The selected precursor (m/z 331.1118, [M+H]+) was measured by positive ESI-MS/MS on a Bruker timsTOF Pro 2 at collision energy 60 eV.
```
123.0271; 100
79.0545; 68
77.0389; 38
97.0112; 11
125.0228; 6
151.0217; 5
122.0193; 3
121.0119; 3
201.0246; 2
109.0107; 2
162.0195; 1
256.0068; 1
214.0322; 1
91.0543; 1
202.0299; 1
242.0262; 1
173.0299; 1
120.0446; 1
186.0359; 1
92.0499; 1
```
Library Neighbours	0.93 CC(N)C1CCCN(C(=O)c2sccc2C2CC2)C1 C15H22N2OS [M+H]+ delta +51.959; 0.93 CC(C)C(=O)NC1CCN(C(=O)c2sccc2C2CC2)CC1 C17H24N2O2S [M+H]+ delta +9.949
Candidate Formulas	C17H18N2O3S (+2.2 ppm), C14H17ClF2N4O (-4.2 ppm), C16H21Cl2FN2 (-6.2 ppm), C19H16F2O3 (-6.7 ppm); 74 CHNOPSFCl formulas within 10 ppm
Formula	C17H18N2O3S
Fragments	123.0271 C7H7S+; 79.0545 C6H7+; 77.0389 C6H5+
Groups	amide; methoxy; benzene ring; thiophene
Smiles	N(C)C(=O)c1ccc(OC)c(NC(=O)c2sccc2C2CC2)c1
